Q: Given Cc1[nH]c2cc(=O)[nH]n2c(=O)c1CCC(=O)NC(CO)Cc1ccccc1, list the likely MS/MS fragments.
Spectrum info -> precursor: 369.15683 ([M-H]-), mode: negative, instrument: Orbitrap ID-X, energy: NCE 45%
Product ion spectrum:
# mz	Height (%)	Ion
369.15445	31	C19H21N4O4-
261.09735	16	C12H13N4O3-
235.08179	7	C10H11N4O3-
218.05539	18	C10H8N3O3-
190.06071	15	C9H8N3O2-
177.05293	13	C8H7N3O2-
176.04509	55	C8H6N3O2-
175.05003	4	C9H7N2O2-
174.06593	6	C9H8N3O-
164.04521	100	C7H6N3O2-
163.05016	10	C8H7N2O2-
149.07097	12
149.05815	9
109.03979	8
58.02912	75	C2H4NO-
41.99794	38	CNO-
